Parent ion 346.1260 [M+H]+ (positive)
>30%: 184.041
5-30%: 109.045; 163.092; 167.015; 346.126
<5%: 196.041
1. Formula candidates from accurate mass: C16H18F3NO4 (-0.2 ppm), C11H24NO9P (-0.4 ppm), C19H17F2NO3 (+3.1 ppm), C10H22F2N5O2PS (-3.7 ppm), C13H18F2N5O2P (+6.1 ppm); 70 CHNOPSFCl formulas within 10 ppm
2. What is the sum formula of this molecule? C19H17F2NO3
3. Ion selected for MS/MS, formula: C19H18F2NO3+
4. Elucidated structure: O=C(O)c1ccc(C(=O)NC2(Cc3cccc(F)c3)CCC2)c(F)c1
5. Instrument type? Bruker timsTOF Pro 2
6. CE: 20 eV
